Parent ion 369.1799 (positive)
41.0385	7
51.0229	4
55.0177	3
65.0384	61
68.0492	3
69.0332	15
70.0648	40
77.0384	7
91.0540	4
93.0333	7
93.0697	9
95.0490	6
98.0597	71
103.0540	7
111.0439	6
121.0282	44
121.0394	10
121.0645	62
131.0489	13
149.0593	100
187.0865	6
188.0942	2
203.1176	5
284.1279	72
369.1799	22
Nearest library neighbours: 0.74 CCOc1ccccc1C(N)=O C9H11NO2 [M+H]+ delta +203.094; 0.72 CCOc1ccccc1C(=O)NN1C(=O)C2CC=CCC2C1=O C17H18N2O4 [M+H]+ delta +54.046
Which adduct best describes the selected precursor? [M+H]+
What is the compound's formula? C21H24N2O4
Assign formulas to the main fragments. 284.1279 C17H18NO3+, 149.0593 C9H9O2+, 98.0597 C5H8NO+
Anything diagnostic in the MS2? 70.0648 = pyrrolinium (proline/pyrrolidine immonium)
Number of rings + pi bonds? 11
Substructures: amide; lactam; methoxy; benzene ring
Putative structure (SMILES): C1(=O)CCCN1CN(C(=O)c1ccccc1OCC)c1ccccc1OC
Which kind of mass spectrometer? Orbitrap ID-X, MSn scans merged into one pseudo-MS2
Energy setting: stepped or merged NCE 15/20/40/60
